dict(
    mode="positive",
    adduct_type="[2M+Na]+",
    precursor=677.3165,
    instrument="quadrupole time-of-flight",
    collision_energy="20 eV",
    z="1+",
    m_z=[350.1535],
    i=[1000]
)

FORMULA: C20H22FNO2
PRECURSOR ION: C40H44F2N2NaO4+
